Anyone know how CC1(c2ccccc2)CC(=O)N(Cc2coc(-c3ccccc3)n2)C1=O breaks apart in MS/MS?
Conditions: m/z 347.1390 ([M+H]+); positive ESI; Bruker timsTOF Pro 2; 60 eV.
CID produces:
103.055|100 C8H7+
77.040|13 C6H5+
130.066|12 C9H8N+
117.071|8 C9H9+
115.055|6 C9H7+
91.055|3 C7H7+
144.082|3 C10H10N+
105.035|2
